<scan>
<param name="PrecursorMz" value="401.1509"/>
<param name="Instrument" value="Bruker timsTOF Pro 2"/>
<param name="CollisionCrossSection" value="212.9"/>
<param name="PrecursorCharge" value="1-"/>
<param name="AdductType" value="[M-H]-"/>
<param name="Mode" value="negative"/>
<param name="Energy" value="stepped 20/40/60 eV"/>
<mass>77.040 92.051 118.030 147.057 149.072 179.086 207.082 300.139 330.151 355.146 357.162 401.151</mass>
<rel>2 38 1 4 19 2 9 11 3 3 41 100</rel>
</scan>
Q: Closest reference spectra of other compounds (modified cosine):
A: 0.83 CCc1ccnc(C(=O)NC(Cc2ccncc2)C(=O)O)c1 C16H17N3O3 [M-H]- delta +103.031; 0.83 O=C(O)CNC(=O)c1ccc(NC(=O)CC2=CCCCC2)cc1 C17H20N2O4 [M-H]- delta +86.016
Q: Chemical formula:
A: C24H22N2O4
Q: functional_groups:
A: carboxylic acid; amide; benzene ring
Q: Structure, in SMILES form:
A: O=C(O)CNC(=O)c1ccc(NC(=O)c2ccccc2CCc2ccccc2)cc1
